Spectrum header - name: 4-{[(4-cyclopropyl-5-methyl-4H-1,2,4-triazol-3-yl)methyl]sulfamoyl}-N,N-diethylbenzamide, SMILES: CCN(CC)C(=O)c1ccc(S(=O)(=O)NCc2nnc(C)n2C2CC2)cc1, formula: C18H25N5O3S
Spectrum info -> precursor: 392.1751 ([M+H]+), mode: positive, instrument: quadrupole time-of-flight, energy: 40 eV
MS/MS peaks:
• 68.050 → 0.08 "C4H6N+"
• 124.087 → 0.10 "C6H10N3+"
• 132.045 → 0.78
• 136.087 → 1.00 "C7H10N3+"
• 148.113 → 0.16 "C10H14N+"
• 151.098 → 0.09 "C7H11N4+"
• 172.076 → 0.08
• 176.108 → 0.14 "C11H14NO+"
• 177.115 → 0.09
• 255.125 → 0.87
• 269.096 → 0.10 "C12H17N2O3S+"
• 392.175 → 0.18 "C18H26N5O3S+"
